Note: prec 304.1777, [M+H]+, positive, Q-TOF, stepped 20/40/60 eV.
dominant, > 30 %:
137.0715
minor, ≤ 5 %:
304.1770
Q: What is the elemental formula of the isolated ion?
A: C15H22N5O2+
Q: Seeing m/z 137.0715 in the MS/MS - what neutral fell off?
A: C8H13N3O
Q: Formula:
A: C15H21N5O2
Q: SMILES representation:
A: Cc1nn(C)c(C)c1C(=O)NC1CCCC1Oc1cn[nH]c1
